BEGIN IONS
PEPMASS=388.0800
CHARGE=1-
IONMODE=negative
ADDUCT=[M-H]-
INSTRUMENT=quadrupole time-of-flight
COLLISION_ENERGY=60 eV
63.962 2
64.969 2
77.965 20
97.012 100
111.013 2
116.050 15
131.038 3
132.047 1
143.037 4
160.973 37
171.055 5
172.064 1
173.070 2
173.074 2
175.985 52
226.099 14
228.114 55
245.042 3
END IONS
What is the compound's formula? C18H19N3O3S2
Key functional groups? amide, sulfonamide, benzene ring, indole, piperazine, thiophene
Candidate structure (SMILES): Cc1ccc(S(=O)(=O)N2CCN(C(=O)c3c[nH]c4ccccc34)CC2)s1
